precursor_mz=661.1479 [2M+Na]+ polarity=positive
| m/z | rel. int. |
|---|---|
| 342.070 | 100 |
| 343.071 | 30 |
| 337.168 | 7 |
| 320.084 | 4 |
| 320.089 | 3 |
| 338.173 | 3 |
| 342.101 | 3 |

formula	C15H14FN3O2S
instrument	Bruker timsTOF Pro 2
collision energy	60 eV
ccs	261.5
